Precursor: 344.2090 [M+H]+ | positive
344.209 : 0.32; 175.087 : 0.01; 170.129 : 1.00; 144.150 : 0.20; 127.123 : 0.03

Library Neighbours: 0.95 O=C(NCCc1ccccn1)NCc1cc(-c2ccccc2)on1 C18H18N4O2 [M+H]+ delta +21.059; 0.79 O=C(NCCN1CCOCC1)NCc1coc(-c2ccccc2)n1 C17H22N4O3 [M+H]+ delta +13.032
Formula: C18H25N5O2
Fragments: 170.129 C8H16N3O+, 144.150 C7H18N3+, 127.123 C7H15N2+
Smiles: n1c(CNC(=O)NCC2CN(C)CCN2C)coc1-c1ccccc1
Name: 1-[(1,4-dimethylpiperazin-2-yl)methyl]-3-[(2-phenyl-1,3-oxazol-4-yl)methyl]urea
Instrument: Bruker timsTOF Pro 2
Collision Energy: 20 eV
Ccs: 180.5
